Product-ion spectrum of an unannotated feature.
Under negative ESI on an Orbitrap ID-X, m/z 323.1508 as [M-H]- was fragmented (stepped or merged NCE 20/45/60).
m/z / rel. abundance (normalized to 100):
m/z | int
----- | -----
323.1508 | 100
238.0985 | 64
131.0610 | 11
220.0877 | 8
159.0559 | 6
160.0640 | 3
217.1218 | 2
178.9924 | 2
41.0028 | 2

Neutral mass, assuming [M-H]-: 323.1508 + 1.0073 = 324.1581 Da.
Candidates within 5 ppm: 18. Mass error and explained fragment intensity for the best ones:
C13H21ClN8 +0.9 ppm, 88%
C18H20N4O2 -1.7 ppm, 98%
C9H22FN8O2P -2.0 ppm, 81%
C13H20F4N4O +2.3 ppm, 78%
C11H17FN10O +3.1 ppm, 98%
Candidate C18H20N4O2 preferred (-1.7 ppm, RDBE 11); candidates such as C11H17FN10O achieve the same coverage only with more heteroatom kinds.
Assign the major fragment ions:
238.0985 C14H12N3O-, loss of C4H7NO
220.0877 C14H10N3-, loss of C4H9NO2
160.0640 C9H8N2O-, loss of C9H11N2O
159.0559 C9H7N2O-, loss of C9H12N2O
131.0610 C8H7N2-, loss of C10H12N2O2
Rough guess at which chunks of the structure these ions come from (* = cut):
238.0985 *Nc1ccc2c(c1)CCN2C(=O)c1cccnc1
131.0610 *Nc1ccc2c(c1)CCN2*
Annotation: CC(N)CC(=O)Nc1ccc2c(c1)CCN2C(=O)c1cccnc1, C18H20N4O2
